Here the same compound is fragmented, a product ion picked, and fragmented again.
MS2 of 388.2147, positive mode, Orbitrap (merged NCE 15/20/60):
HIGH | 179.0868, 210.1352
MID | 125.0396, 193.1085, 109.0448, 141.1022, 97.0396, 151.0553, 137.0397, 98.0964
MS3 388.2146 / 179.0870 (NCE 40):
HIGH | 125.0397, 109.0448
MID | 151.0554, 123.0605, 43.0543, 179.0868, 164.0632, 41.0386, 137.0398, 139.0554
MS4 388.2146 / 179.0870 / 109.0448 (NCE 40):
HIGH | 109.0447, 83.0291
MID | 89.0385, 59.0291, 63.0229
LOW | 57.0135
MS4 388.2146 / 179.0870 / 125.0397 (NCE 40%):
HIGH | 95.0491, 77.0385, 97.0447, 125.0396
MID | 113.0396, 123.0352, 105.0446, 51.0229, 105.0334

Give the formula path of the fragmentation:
C20H27FN5O2+, minus C9H15N5O gives C11H12FO+, minus C4H6O gives C7H6F+
C20H27FN5O2+, minus C9H15N5O gives C11H12FO+, minus C4H6 gives C7H6FO+
adduct	[M+H]+
formula	C20H26FN5O2
smiles	CC1(C)CC(NC(=O)N2CCC(Cn3ccnn3)CC2)c2ccc(F)cc2O1
